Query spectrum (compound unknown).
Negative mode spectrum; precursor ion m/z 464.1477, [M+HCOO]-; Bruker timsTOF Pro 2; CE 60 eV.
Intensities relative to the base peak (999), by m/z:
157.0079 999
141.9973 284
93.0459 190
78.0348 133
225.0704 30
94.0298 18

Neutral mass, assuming [M+HCOO]-: 464.1477 - 44.9982 = 419.1495 Da.
Elemental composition C18H24F3N3O3S (+1.1 ppm, RDBE 7), picked from 153 formulas within 10 ppm.
Major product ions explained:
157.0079 C5H5N2O2S-, loss of C14H20F3NO3
141.9973 C5H4NO2S-, loss of C14H21F3N2O3
78.0348 C5H4N-, loss of C14H21F3N2O5S
Substructure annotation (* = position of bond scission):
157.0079 *N(*)S(=O)(=O)c1cccnc1
141.9973 *S(=O)(=O)c1cccnc1
78.0348 *c1cccnc1
In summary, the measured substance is O=C(NC1CCC(C(F)(F)F)CC1)C1CCN(S(=O)(=O)c2cccnc2)CC1, of composition C18H24F3N3O3S.
